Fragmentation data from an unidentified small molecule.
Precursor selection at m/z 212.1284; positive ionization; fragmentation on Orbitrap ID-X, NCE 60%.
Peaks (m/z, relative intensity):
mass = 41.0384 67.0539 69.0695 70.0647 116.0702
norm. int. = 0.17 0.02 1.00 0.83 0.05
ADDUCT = [M+H]+
FORMULA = C11H17NO3
SMILES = O=C(O)C1CCCN1C(=O)C1CCCC1
